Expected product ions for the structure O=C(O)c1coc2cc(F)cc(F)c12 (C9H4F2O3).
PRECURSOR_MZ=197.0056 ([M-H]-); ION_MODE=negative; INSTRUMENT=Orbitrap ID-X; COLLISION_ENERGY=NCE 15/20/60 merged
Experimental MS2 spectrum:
85.0080 | 0.19
105.0143 | 0.05 "C7H2F-"
113.0031 | 0.36 "C8HO-"
133.0094 | 0.13 "C8H2FO-"
153.0155 | 1.00 "C8H3F2O-"
